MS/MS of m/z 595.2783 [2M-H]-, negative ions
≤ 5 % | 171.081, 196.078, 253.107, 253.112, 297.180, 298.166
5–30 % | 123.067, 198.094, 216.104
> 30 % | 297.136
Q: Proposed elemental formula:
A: C16H18N4O2
Q: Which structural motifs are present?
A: amide; alcohol; benzene ring
Q: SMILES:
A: O=C(N1CCn2cnnc2C1)C1(O)CCc2ccccc2C1
Q: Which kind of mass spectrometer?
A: Bruker timsTOF Pro 2
Q: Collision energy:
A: 20/40/60 eV combined
Q: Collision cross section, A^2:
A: 229.7
